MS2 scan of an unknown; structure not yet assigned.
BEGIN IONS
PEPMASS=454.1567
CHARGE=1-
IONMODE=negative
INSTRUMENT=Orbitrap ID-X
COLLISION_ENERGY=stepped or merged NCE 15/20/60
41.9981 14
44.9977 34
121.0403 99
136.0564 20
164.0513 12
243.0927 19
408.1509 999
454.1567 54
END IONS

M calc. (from [M+HCOO]-): 454.1567 - 44.9982 = 409.1585 Da
Formula: C23H21F2N3O2, -4.1 ppm, RDBE 14 (one of 64 candidates at 5 ppm).
Fragments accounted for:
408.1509 C23H20F2N3O2-, loss of formic acid from the adduct (CH2O2)
121.0403 C6H5N2O-, loss of C18H17F2NO3
Verdict: c1ncc(C(=O)NCc2ccc(F)c(C)c2)cc1C(=O)NCc1ccc(F)c(C)c1 (formula C23H21F2N3O2).
